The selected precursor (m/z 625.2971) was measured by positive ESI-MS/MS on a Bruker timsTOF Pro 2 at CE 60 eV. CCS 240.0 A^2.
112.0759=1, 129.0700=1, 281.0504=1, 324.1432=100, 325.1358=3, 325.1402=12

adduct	[2M+Na]+
formula	C15H19N5O2
smiles	O=C(NC)c1ccc(Cn2nc(C(N)=O)nc2CCC)cc1
